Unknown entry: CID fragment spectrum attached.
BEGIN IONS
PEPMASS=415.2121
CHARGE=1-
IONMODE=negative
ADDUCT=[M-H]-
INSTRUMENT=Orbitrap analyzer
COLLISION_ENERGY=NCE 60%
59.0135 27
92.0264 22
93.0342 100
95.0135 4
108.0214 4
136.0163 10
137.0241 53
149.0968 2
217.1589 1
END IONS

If [M-H]- is correct, the neutral compound is 415.2121 + 1.0073 = 416.2194 Da.
With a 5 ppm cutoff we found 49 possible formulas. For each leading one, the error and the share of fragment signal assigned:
C22H34F2O3S -0.7 ppm, 100%
C24H32O6 -1.2 ppm, 100%
C21H33FO7 -4.0 ppm, 100%
Equal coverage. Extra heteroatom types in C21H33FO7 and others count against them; C24H32O6 stands (-1.2 ppm, RDBE 9).
Main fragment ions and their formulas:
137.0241 C7H5O3-, loss of C17H26O3
136.0163 C7H4O3-, loss of C17H27O3
108.0214 C6H4O2-, loss of C18H27O4
95.0135 C5H3O2-, loss of C19H28O4
93.0342 C6H5O-, loss of C18H26O5
92.0264 C6H4O-, loss of C18H27O5
59.0135 C2H3O2-, loss of C22H28O4; acetate or sugar cross-ring ion
Likely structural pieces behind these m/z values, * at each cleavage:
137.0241 *OC(=O)c1ccc(O)cc1
136.0163 *OC(=O)c1ccc(O)cc1
93.0342 *c1ccc(O)cc1
92.0264 *c1ccc(O)cc1
Predicted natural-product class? Terpenoids; Sesquiterpenoids; Daucane sesquiterpenoids
The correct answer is 8-Daucene-2,4,6-triol, O-(4-Hydroxybenzoyl), 2-Ac, C24H32O6, SMILES CC(=O)OC1CC(O)(C(C)C)C2C(OC(=O)c3ccc(O)cc3)CC(C)=CCC12C.
